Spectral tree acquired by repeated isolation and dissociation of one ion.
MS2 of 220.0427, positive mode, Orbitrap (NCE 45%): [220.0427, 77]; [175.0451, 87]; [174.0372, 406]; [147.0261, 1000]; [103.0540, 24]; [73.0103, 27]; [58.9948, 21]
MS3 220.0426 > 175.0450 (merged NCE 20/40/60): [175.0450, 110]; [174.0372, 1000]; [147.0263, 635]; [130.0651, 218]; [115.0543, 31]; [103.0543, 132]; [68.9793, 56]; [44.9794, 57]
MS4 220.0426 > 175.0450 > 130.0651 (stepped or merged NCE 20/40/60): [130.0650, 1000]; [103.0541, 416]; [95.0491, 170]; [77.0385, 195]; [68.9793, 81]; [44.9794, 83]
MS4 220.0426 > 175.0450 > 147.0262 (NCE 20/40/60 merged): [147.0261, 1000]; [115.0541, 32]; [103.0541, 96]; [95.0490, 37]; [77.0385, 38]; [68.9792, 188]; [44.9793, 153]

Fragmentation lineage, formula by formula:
C11H10NO2S+ -(CHO2)-> C10H9NS+ -(CHS)-> C9H8N+
C11H10NO2S+ -(CHO2)-> C10H9NS+ -(CH2N)-> C9H7S+
Which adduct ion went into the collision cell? [M+H]+
Formula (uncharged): C11H9NO2S
Propose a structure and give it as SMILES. O=C(O)Cc1scnc1-c1ccccc1
